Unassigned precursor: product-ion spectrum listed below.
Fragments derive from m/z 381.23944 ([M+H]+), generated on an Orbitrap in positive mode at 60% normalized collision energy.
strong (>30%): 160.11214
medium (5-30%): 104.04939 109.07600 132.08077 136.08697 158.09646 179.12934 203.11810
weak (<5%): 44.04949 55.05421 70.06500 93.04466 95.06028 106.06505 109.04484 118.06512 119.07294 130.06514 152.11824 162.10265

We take [M+H]+, so the intact neutral weighs 381.23944 - 1.0073 = 380.2322 Da.
Got 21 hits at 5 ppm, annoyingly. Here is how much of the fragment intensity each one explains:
C21H36N2S2 +0.5 ppm, 77%
C21H28N6O -0.8 ppm, 99%
C16H28F4N6 +2.6 ppm, 25%
C20H32N2O5 +2.7 ppm, 81%
C18H29FN6O2 -3.8 ppm, 100%
Candidate C21H28N6O preferred (-0.8 ppm, RDBE 11); candidates such as C18H29FN6O2 achieve the same coverage only with more heteroatom kinds.
Fragment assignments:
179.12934 C9H15N4+, loss of C12H14N2O
160.11214 C11H14N+, loss of C10H15N5O
158.09646 C11H12N+, loss of C10H17N5O
136.08697 C7H10N3+, loss of C14H19N3O
132.08077 C9H10N+, loss of C12H19N5O
It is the C21H28N6O compound drawn as Cc1nccc(N2CCN(C(=O)NC3CCCN(c4ccccc4)C3)CC2)n1.
